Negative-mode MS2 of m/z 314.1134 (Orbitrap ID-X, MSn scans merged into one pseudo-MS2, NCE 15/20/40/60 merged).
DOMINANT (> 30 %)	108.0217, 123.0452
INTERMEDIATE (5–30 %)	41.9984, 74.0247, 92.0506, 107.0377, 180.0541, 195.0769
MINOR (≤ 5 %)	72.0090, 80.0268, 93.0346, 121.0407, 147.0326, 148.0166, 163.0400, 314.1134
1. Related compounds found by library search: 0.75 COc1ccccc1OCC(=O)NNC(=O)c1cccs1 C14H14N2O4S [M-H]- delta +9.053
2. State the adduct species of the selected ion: [M-H]-
3. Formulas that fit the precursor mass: C10H18N7O3P (-0.6 ppm), C10H22ClN3O6 (+3.1 ppm), C16H17N3O4 (-3.9 ppm), C8H19ClFN7O3 (-4.8 ppm); 20 CHNOPSFCl formulas within 5 ppm
4. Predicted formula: C16H17N3O4
5. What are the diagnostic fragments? 41.9984 = cyanate
6. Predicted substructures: amide; methoxy; urea; benzene ring
7. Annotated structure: COc1ccccc1OCC(=O)NNC(=O)Nc1ccccc1
8. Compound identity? 2-[(2-methoxyphenoxy)acetyl]-N-phenylhydrazinecarboxamide
